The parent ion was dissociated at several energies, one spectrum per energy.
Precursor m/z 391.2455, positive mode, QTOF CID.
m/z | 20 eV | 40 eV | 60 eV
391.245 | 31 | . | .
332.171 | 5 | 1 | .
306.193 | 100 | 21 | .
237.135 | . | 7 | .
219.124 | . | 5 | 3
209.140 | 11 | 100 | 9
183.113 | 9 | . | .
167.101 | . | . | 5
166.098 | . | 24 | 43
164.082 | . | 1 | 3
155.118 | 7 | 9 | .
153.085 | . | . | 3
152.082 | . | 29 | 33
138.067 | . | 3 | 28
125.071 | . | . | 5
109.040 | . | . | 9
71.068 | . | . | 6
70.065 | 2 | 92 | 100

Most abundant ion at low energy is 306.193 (C15H24N5O2+); at high energy it is 70.065 (C4H8N+).
Adduct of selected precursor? [M+H]+
Based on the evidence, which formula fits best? C19H30N6O3
Connectivity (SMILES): COc1ccnc(N2CCCN(C(=O)C3CCCN3C(=O)NC(C)C)CC2)n1
